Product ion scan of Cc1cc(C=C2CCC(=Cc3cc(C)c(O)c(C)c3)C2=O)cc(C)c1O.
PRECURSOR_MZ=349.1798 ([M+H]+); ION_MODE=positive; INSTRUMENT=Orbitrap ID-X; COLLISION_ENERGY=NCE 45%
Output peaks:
135.080: 1.00, 159.080: 0.06 = C11H11O+, 161.096: 0.14 = C11H13O+, 173.096: 0.07 = C12H13O+, 184.088: 0.06 = C13H12O+, 199.112: 0.06 = C14H15O+, 209.096: 0.05 = C15H13O+, 349.181: 0.05 = C23H25O3+
